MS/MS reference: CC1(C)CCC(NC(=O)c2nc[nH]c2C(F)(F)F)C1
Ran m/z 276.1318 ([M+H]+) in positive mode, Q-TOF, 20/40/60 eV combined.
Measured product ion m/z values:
mass: [97.102, 115.011, 115.995, 135.017, 143.006, 160.032, 163.012, 180.039, 181.023, 276.132]
h: [6, 4, 12, 9, 13, 3, 100, 74, 2, 27]
Ion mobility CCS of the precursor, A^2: 157.9
